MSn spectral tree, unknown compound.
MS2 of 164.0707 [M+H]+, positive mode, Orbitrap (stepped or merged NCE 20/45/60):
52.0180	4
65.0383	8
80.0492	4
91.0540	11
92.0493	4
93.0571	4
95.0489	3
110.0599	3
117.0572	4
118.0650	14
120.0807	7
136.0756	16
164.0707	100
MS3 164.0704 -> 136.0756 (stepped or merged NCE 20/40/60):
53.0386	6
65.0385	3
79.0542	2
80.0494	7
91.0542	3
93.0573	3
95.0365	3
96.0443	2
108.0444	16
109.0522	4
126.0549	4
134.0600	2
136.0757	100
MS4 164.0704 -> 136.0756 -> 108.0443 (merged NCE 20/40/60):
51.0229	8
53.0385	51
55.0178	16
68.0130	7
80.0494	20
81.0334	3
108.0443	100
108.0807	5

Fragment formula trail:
C9H10NO2+ -(CO)-> C8H10NO+ -(C2H4)-> C6H6NO+
Formula	C9H9NO2
Smiles	O=C(O)c1cncc(C2CC2)c1
Name	5-cyclopropylnicotinic acid
